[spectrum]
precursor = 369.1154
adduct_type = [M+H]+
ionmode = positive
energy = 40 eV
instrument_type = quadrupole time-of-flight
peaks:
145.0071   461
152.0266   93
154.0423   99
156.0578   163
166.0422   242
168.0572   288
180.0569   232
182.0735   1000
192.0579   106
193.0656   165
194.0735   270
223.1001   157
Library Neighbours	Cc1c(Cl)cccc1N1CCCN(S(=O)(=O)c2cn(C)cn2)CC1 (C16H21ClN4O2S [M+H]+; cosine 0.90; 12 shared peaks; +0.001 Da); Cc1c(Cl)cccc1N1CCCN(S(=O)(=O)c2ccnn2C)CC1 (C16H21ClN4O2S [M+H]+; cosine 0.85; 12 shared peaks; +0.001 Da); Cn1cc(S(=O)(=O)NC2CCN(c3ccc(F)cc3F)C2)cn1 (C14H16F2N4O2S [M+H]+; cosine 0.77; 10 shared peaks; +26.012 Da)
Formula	C16H21ClN4O2S
Groups	aniline nitrogen; sulfonamide; benzene ring; pyrazole; aryl chloride
Smiles	Cc1c(Cl)cccc1N1CCCN(S(=O)(=O)c2cnn(C)c2)CC1
